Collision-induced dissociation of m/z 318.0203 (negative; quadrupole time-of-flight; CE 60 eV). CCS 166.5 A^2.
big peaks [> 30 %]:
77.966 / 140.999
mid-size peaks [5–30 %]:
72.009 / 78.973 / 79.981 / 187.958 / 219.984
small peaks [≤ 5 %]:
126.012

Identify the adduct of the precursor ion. [M-H]-
Which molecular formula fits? C12H14ClNO5S
Precursor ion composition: C12H13ClNO5S-
Annotated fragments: 187.958 C6H3ClNO2S-; 78.973 HNO2S-; 77.966 NO2S-
What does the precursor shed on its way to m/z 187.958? C6H10O3
In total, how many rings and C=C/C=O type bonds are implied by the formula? 6
What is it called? 2-(4-chloro-2-methoxybenzenesulfonamido)pent-4-enoic acid
Write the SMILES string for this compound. c1(S(=O)(=O)NC(CC=C)C(=O)O)ccc(Cl)cc1OC
